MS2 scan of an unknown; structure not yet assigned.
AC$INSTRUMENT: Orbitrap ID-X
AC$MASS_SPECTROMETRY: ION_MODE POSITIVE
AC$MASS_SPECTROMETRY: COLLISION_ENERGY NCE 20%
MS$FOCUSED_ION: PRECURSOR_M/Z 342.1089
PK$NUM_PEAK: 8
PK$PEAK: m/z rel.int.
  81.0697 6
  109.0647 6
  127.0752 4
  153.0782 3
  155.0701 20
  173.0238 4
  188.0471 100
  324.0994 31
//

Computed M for [M+H]+: 342.1089 - 1.0073 = 341.1016
Against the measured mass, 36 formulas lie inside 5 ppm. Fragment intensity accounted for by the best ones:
C10H15N9O3S -0.7 ppm, 82%
C13H22F2NO3PS -2.9 ppm, 100%
C14H22ClF2NO2S -3.4 ppm, 100%
C15H20NO6P -3.5 ppm, 100%
C16H20ClNO5 -4.0 ppm, 100%
Both C16H20ClNO5 and C15H20NO6P annotate the same product ions, yet the formula is C16H20ClNO5 (-4.0 ppm, RDBE 7).
Annotated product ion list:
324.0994 C16H19ClNO4+, loss of water (H2O)
188.0471 C8H11ClNO2+, loss of C8H10O3
173.0238 C10H5O3+, loss of C6H16ClNO2
155.0701 C8H11O3+, loss of C8H10ClNO2
127.0752 C7H11O2+, loss of C9H10ClNO3
109.0647 C7H9O+, loss of C9H12ClNO4
81.0697 C6H9+, loss of C10H12ClNO5
Bond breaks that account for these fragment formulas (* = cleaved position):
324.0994 *C(=O)C1CCCCC1C(=O)Nc1cc(OC)c(Cl)cc1OC
188.0471 *Nc1cc(OC)c(Cl)cc1OC
155.0701 *C(=O)C1CCCCC1C(=O)O
127.0752 *C1CCCCC1C(=O)O
We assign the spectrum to 2-[(4-chloro-2,5-dimethoxyphenyl)carbamoyl]cyclohexanecarboxylic acid, formula C16H20ClNO5, SMILES COc1cc(NC(=O)C2CCCCC2C(=O)O)c(OC)cc1Cl.
The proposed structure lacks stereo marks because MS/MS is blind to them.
